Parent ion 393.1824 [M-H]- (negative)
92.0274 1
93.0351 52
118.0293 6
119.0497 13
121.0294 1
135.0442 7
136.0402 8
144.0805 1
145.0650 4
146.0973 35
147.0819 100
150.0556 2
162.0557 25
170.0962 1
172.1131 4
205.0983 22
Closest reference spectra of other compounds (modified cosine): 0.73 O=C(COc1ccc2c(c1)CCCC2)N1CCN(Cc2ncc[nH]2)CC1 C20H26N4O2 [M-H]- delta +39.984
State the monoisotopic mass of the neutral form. 394.1893
Suggest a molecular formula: C23H26N2O4
Fragment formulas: 205.0983 C11H13N2O2-; 162.0557 C9H8NO2-; 147.0819 C10H11O-; 146.0973 C10H12N-; 93.0351 C6H5O-
Annotated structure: O=C(COc1ccc2c(c1)CCCC2)N1CCN(C(=O)c2ccccc2O)CC1
Which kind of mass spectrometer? Bruker timsTOF Pro 2
CE: 60 eV
CCS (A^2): 198.5
